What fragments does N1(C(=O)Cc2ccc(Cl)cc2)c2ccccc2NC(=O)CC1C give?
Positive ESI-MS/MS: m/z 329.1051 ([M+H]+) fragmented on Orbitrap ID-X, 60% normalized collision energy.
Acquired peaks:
{"x": [119.0604, 147.0917, 69.0335, 146.0839, 133.0761, 131.0604, 125.0153, 269.0842, 138.9946, 243.0686, 147.0553, 208.0996, 175.0867, 107.0604, 132.0682, 145.0762],
 "h": [100, 46, 42, 40, 38, 24, 23, 20, 20, 18, 17, 16, 15, 12, 11, 9]}
